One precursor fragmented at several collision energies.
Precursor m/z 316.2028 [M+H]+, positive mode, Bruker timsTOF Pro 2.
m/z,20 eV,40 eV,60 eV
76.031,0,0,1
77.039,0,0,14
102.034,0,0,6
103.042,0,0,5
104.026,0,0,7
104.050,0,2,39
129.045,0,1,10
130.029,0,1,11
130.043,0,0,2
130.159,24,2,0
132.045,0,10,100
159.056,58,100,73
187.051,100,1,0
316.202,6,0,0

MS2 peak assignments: 187.051 C10H7N2O2+, 159.056 C9H7N2O+, 130.159 C8H20N+, 130.029 C8H4NO+, 77.039 C6H5+. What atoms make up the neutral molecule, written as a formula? C18H25N3O2. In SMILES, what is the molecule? CC(C)CN(CC(C)C)C(=O)Cn1ncc2ccccc2c1=O.
